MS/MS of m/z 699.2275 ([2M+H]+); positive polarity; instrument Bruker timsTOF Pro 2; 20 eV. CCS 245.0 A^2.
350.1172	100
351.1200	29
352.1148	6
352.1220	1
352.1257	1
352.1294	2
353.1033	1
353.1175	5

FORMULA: C16H19N3O4S
